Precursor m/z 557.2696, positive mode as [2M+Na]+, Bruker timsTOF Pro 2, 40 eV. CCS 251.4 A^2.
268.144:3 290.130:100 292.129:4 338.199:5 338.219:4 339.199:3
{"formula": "C13H21N3OS"}
